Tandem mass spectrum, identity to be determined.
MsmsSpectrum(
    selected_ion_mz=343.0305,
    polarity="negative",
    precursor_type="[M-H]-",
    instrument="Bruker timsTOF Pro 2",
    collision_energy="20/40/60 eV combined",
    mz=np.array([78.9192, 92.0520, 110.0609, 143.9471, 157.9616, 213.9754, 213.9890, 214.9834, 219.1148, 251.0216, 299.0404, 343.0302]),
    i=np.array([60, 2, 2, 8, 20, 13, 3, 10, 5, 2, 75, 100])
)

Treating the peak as [M-H]- leaves a neutral of 343.0305 + 1.0073 = 344.0378 Da.
Elemental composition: C13H17BrN2O4, +1.8 ppm, RDBE 6.
With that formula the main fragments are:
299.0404 C12H16BrN2O2-, loss of carbon dioxide (CO2)
219.1148 C12H15N2O2-, loss of CHBrO2
214.9834 C7H8BrN2O-, loss of C6H8O3
213.9754 C7H7BrN2O-, loss of C6H9O3
157.9616 C5H5BrN-, loss of C8H11NO4
143.9471 C4H3BrN-, loss of C9H13NO4
78.9192 Br-, loss of C13H16N2O4; bromide
Fragment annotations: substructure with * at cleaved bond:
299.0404 *CN(C(=O)c1cc(Br)cn1C)C1CCOCC1
219.1148 *CN(C(=O)c1cc(*)cn1C)C1CCOCC1
214.9834 *CN(*)C(=O)c1cc(Br)cn1C
213.9754 *CN(*)C(=O)c1cc(Br)cn1C
Candidate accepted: Cn1cc(Br)cc1C(=O)N(CC(=O)O)C1CCOCC1, C13H17BrN2O4.
